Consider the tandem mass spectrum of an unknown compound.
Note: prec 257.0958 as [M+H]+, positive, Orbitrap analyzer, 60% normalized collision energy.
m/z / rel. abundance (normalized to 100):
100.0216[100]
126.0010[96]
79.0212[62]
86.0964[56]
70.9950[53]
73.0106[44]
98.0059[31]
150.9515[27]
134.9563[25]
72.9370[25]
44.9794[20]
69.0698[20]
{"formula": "C11H16N2O3S", "smiles": "Cc1ncsc1C(=O)NC(C(=O)O)C(C)(C)C"}
